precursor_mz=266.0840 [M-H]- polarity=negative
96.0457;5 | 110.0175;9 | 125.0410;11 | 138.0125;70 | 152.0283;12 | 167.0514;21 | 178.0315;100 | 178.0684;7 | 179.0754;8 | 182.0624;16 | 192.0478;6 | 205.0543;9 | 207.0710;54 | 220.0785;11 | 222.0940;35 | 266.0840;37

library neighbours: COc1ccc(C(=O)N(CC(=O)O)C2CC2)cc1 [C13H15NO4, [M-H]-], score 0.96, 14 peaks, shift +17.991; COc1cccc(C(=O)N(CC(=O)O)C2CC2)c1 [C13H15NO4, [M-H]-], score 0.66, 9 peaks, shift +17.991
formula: C13H14FNO4
smiles: COc1ccc(C(=O)N(CC(=O)O)C2CC2)cc1F
instrument: Bruker timsTOF Pro 2
collision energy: 20 eV
ccs: 163.3
